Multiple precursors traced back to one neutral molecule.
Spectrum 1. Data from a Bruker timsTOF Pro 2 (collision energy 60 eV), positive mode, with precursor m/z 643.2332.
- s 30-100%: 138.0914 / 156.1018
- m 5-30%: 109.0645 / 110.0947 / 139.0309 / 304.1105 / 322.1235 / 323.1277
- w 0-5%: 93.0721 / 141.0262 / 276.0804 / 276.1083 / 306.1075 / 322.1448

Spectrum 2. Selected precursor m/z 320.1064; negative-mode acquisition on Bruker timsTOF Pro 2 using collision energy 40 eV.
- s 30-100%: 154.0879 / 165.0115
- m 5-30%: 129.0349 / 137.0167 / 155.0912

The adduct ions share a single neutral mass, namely 321.1130 from 643.2332 as [2M+H]+, 321.1137 from 320.1064 as [M-H]-.
Formula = C17H20ClNO3
Fragments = from the [2M+H]+ precursor, 304.1105 C17H19ClNO2+, 156.1018 C8H14NO2+, 139.0309 C8H8Cl+, 138.0914 C8H12NO+, 110.0947 C7H12N+
Smiles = O=C(O)C1CC12CCN(C(=O)CCc1ccccc1Cl)CC2
